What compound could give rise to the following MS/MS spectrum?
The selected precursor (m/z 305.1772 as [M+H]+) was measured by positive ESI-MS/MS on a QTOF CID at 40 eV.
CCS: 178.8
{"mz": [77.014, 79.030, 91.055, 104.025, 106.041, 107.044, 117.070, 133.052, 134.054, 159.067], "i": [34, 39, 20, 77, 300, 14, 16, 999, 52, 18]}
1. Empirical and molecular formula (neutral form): C19H20N4
2. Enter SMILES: N#Cc1cnc(N2CC3(CCCCC3)C2c2ccccc2)cn1
